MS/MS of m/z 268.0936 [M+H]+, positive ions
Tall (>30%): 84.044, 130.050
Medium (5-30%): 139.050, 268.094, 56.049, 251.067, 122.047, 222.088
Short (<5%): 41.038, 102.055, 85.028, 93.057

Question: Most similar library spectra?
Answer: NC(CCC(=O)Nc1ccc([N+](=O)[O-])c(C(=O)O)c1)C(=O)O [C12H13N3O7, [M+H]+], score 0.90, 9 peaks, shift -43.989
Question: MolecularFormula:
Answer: C11H13N3O5
Question: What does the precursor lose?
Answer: H3N (ammonia) to 251.067, C5H7NO3 (pyroglutamic acid) to 139.050
Question: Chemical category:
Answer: Organic acids and derivatives > Carboxylic acids and derivatives > Amino acids, peptides, and analogues
Question: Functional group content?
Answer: carboxylic acid, amide, primary amine, nitro, benzene ring
Question: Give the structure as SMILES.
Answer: NC(CCC(=O)Nc1ccc([N+](=O)[O-])cc1)C(=O)O
Question: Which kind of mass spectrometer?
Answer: Orbitrap ID-X
Question: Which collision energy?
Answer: stepped or merged NCE 15/20/60
